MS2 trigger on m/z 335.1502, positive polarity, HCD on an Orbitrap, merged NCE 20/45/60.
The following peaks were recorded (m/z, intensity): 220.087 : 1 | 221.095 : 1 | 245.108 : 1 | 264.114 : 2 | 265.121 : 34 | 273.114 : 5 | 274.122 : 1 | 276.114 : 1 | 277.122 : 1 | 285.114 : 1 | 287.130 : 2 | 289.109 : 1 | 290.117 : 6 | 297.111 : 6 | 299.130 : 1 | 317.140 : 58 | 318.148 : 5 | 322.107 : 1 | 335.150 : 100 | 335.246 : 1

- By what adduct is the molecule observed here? [M+H]+
- Which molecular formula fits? C19H18N4O2
- Groups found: alcohol; benzene ring; pyridine; pyrazole
- Translate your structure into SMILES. OCCn1cc(-c2ccc3c(c2)CCC3=NO)c(-c2ccncc2)n1
